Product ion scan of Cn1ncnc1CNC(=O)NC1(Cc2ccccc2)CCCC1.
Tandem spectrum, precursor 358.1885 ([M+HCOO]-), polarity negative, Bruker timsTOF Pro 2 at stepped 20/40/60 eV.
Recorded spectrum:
| M/Z | abundance | label |
| ----- | ----- | ----- |
| 154.073 | 1000 | C5H8N5O- |
| 312.182 | 856 | C17H22N5O- |
| 358.187 | 135 |  |
| 312.190 | 115 |  |
| 93.039 | 46 |  |
| 162.056 | 44 |  |
